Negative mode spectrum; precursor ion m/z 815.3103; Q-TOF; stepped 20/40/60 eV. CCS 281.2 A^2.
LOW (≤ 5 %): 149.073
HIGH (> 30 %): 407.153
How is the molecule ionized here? [2M-H]-. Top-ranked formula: C22H21FN4O3. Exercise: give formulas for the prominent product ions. 407.153 C22H20FN4O3-, 149.073 C8H9N2O-. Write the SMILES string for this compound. c1cc(F)ccc1-n1nccc1C1OCCC1C(=O)Nc1ccc(C(N)=O)c(C)c1.
